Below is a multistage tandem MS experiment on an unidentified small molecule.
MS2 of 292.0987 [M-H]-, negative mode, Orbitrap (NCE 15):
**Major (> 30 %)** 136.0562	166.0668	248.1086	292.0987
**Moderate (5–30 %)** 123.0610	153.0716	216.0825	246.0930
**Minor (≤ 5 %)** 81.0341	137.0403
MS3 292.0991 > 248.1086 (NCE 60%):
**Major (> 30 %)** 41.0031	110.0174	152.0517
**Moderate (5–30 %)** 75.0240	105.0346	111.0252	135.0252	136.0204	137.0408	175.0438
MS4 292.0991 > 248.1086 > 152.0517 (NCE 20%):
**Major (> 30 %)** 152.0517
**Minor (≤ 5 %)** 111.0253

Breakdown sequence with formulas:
C15H15FNO4- -(CO2)-> C14H15FNO2- -(C6H8O)-> C8H7FNO-
{"formula": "C15H16FNO4", "smiles": "o1c(CNC(C)c2ccc(OC)c(F)c2)ccc1C(=O)O"}
